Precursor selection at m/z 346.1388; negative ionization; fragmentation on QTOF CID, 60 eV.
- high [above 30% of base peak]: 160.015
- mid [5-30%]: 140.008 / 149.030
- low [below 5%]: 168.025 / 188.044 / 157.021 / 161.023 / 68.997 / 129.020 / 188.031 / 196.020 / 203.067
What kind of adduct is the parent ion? [M-H]-
Neutral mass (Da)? 347.1457
Which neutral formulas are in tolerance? C15H20F3N3O3 (+1.2 ppm), C13H22F5N3S (+1.8 ppm), C15H26ClN3O2S (+7.6 ppm), C18H17N7O (-9.7 ppm); 61 CHNOPSFCl formulas within 10 ppm
Neutral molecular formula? C15H20F3N3O3
Any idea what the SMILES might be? CC(C)Oc1ccc(CNC(=O)C(C)NC(N)=O)c(C(F)(F)F)c1
What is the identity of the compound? 2-(carbamoylamino)-N-{[4-(propan-2-yloxy)-2-(trifluoromethyl)phenyl]methyl}propanamide
